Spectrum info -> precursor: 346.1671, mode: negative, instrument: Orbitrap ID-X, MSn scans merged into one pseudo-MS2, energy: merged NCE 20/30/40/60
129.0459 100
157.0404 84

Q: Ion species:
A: [M-H]-
Q: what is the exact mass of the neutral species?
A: 347.1746
Q: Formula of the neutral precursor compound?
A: C20H21N5O
Q: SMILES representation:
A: n1ncn(-c2ccc(CC(=O)N3CCc4ccccc4C3CC)cc2)n1
